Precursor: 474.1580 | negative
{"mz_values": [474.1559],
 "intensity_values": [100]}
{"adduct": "[M]-", "candidate_formulas": "C22H26N4O6S (+0.3 ppm), C30H22N2O4 (-1.1 ppm), C11H29ClF2N8O6S (-2.7 ppm), C16H29Cl2F5N4O2 (-2.8 ppm); 168 CHNOPSFCl formulas within 5 ppm", "formula": "C30H22N2O4", "instrument": "Orbitrap ID-X", "collision_energy": "20% (normalized)"}
